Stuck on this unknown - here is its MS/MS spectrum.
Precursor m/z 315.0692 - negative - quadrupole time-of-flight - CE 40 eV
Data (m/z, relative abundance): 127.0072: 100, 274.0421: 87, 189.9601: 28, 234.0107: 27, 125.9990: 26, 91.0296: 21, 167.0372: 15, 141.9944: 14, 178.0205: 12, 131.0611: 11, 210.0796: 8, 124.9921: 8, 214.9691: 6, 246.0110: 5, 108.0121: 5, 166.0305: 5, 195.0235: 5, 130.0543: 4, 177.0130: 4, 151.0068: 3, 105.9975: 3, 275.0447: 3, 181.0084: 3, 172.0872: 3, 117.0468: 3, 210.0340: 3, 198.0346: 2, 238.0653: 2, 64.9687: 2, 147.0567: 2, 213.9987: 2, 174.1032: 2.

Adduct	[M-H]-
Precursor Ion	C12H16ClN4O2S-
Formula	C12H17ClN4O2S
Groups	aniline nitrogen, nitrile, sulfonamide, pyridine, aryl chloride
Smiles	CCNc1ncc(S(=O)(=O)NC(CC)CC#N)cc1Cl
